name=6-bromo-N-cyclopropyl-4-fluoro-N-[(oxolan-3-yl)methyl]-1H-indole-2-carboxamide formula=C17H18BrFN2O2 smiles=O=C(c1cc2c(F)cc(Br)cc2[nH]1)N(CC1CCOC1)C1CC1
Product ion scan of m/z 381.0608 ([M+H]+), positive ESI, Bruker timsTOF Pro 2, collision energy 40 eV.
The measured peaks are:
239.946 (999), 72.081 (267), 142.123 (145), 211.951 (141), 83.050 (48), 184.939 (40), 225.966 (29)
Ion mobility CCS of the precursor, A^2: 179.5
